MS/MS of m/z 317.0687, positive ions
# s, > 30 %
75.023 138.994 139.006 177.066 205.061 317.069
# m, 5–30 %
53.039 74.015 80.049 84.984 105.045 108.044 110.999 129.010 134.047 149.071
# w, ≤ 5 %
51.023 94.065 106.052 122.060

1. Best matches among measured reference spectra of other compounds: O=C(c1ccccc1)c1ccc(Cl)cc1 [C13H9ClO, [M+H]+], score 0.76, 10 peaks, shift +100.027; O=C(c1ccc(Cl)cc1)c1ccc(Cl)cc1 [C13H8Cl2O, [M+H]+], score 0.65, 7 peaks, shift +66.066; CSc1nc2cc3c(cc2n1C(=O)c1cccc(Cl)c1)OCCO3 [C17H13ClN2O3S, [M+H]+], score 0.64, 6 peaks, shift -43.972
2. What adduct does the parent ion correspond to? [M+H]+
3. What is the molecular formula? C16H13ClN2O3
4. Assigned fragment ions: 205.061 C10H9N2O3+; 177.066 C9H9N2O2+; 149.071 C8H9N2O+; 138.994 C7H4ClO+; 134.047 C7H6N2O+; 110.999 C6H4Cl+; 75.023 C6H3+; 74.015 C6H2+
5. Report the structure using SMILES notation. COc1cc(C)c2c(N)c(C(=O)c3ccc(Cl)cc3)oc2n1
6. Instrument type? Orbitrap ID-X, MSn scans merged into one pseudo-MS2
7. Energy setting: NCE 20/40/45/60 merged
